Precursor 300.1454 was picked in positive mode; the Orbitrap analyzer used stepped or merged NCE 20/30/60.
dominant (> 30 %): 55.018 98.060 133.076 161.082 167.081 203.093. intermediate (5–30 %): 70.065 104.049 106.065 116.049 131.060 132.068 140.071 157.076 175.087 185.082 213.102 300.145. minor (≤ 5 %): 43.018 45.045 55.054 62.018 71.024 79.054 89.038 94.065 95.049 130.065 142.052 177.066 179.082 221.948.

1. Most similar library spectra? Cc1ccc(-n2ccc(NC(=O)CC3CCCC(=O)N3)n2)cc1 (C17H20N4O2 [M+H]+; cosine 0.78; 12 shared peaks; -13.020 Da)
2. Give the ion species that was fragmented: [M+H]+
3. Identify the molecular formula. C15H17N5O2
4. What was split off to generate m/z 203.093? C5H7NO
5. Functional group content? amide; lactam; benzene ring
6. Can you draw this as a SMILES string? O=C(CC1CCCC(=O)N1)Nc1cn(-c2ccccc2)nn1
